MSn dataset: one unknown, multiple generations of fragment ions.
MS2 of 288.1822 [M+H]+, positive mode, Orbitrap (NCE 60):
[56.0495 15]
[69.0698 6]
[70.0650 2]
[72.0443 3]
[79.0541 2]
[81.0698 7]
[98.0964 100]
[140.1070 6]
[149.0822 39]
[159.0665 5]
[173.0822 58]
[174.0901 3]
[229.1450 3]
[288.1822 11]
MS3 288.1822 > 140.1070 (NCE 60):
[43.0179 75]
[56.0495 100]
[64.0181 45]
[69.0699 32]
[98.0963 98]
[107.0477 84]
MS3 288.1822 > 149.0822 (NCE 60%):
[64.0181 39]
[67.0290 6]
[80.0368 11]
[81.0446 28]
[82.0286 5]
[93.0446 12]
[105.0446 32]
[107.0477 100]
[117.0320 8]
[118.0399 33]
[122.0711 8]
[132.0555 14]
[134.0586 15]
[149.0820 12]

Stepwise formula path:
C15H22N5O+ -(C7H8N4)-> C8H14NO+
C15H22N5O+ -(C8H13NO)-> C7H9N4+
- Which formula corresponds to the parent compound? C15H21N5O
- Give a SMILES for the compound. CC(=O)N1CCC(C)C(N(C)c2ncnc3[nH]ccc23)C1
